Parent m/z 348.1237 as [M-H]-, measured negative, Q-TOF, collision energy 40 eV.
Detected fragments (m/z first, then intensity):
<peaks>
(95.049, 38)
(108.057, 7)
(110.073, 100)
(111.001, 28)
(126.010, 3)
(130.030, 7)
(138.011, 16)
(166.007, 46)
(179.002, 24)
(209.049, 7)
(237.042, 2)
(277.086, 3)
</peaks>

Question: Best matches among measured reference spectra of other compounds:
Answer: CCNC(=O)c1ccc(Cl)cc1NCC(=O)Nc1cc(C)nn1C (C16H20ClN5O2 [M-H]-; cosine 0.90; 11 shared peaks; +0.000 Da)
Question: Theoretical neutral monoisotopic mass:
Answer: 349.1306
Question: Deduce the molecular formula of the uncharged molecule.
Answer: C16H20ClN5O2
Question: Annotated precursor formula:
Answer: C16H19ClN5O2-
Question: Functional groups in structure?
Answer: amide; aniline nitrogen; benzene ring; pyrazole; aryl chloride
Question: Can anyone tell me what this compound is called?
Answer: 5-chloro-2-({[(1,3-dimethyl-1H-pyrazol-5-yl)carbamoyl]methyl}amino)-N-ethylbenzamide
Question: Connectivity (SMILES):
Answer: CCNC(=O)c1cc(Cl)ccc1NCC(=O)Nc1cc(C)nn1C
